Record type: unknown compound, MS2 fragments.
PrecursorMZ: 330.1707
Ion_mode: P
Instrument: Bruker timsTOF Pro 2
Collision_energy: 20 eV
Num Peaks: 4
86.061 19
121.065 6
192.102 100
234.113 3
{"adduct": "[M+H]+", "formula": "C19H23NO4", "groups": "amide, methoxy, benzene ring, morpholine, furan", "smiles": "CCc1ccc(C2COCCN2C(=O)Cc2ccccc2OC)o1"}
